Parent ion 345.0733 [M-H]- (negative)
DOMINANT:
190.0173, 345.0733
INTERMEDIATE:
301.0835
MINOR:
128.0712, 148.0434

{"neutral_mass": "346.0810", "formula": "C11H17F3N2O5S", "smiles": "O=C(O)C1CCCN(S(=O)(=O)N2CCC(O)(C(F)(F)F)C2)C1", "instrument": "Orbitrap ID-X", "collision_energy": "NCE 20"}
